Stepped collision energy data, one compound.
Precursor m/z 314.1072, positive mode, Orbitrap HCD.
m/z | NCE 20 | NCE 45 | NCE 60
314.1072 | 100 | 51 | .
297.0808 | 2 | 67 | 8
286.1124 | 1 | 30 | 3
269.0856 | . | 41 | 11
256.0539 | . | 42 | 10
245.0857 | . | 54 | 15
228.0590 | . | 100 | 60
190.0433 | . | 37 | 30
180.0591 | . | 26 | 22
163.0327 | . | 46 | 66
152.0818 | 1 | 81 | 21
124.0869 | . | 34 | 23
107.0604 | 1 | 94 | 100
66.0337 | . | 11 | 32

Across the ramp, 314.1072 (C15H16N5OS+) is the base peak at the low end and 107.0604 (C6H7N2+) at the high end.
- Precursor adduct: [M+H]+
- Base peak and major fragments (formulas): 297.0808 C15H13N4OS+, 286.1124 C14H16N5S+, 190.0433 C9H8N3S+, 180.0591 C8H10N3S+, 163.0327 C8H7N2S+, 152.0818 C7H10N3O+, 124.0869 C6H10N3+, 107.0604 C6H7N2+
- Write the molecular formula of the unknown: C15H15N5OS
- Assigned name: 6-{5,6-dimethylthieno[2,3-d]pyrimidin-4-yl}-2-methyl-5H,6H,7H-pyrrolo[3,4-d]pyrimidin-4-ol
- Molecular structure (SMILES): Cc1nc2c(c(=O)[nH]1)CN(c1ncnc3sc(C)c(C)c13)C2
